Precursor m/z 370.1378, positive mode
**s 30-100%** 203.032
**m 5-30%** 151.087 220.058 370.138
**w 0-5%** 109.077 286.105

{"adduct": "[M+H]+", "candidate_formulas": "C17H18F3N3O3 (+1.3 ppm), C9H19F4N5O6 (+9.1 ppm), C13H22F3N5S2 (+9.9 ppm); 94 CHNOPSFCl formulas within 10 ppm", "formula": "C17H18F3N3O3", "fragments": "286.105 C14H15F3NO2+; 220.058 C9H9F3NO2+; 203.032 C9H6F3O2+; 151.087 C8H11N2O+; 109.077 C6H9N2+", "smiles": "Cc1nc(C2(NC(=O)c3ccc(OCC(F)(F)F)cc3)CCCC2)no1", "instrument": "Bruker timsTOF Pro 2", "collision_energy": "20 eV", "ccs": "187.1"}
